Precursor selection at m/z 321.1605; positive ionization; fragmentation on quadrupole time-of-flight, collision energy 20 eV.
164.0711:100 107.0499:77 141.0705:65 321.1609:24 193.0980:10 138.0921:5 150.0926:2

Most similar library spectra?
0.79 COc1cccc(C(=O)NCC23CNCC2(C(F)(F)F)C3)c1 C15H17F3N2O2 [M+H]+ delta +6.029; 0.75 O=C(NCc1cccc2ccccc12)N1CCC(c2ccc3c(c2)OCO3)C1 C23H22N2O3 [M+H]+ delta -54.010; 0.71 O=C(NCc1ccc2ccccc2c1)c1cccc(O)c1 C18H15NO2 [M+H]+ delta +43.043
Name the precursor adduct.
[M+H]+
What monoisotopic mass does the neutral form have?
320.1525
Molecular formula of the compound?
C20H20N2O2
Can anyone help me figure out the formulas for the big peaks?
193.0980 C10H13N2O2+; 164.0711 C9H10NO2+; 141.0705 C11H9+; 138.0921 C8H12NO+; 107.0499 C7H7O+
Suggested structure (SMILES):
CN(Cc1cccc(O)c1)C(=O)NCc1cccc2ccccc12
Compound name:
3-[(3-hydroxyphenyl)methyl]-3-methyl-1-[(naphthalen-1-yl)methyl]urea
